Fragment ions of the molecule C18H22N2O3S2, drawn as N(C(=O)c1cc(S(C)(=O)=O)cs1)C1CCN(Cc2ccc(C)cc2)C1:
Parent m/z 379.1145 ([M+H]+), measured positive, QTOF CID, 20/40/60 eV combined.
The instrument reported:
+++ (> 30 %): [379.115 / 105.071]
++ (5–30 %): [103.055 / 79.055 / 77.039]
+ (≤ 5 %): [275.052]
